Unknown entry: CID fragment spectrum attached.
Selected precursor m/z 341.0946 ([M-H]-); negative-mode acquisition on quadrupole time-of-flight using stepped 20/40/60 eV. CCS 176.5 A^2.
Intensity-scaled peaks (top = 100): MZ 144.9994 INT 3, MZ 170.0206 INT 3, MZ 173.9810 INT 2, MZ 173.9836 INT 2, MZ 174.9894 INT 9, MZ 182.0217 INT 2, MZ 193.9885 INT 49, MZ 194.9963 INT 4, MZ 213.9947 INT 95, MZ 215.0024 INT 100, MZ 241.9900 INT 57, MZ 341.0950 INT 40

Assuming [M-H]-, what neutral mass results? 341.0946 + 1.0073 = 342.1019 Da.
89 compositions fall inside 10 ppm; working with C16H17F3N2OS (+1.5 ppm; RDBE 8).
MS2 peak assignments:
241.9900 C10H3F3NOS-, loss of C6H13N
215.0024 C9H4F3NS-, loss of C7H12NO
213.9947 C9H3F3NS-, loss of C7H13NO
193.9885 C9H2F2NS-, loss of C7H14FNO
174.9894 C9H2FNS-, loss of C7H14F2NO
Each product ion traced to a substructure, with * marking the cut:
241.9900 *C(=O)CSc1ccc(C#N)c(C(F)(F)F)c1
215.0024 *CSc1ccc(C#N)c(C(F)(F)F)c1
213.9947 *CSc1ccc(C#N)c(C(F)(F)F)c1
Best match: 4-{[2-(4-methylpiperidin-1-yl)-2-oxoethyl]sulfanyl}-2-(trifluoromethyl)benzonitrile (C16H17F3N2OS), SMILES CC1CCN(C(=O)CSc2ccc(C#N)c(C(F)(F)F)c2)CC1
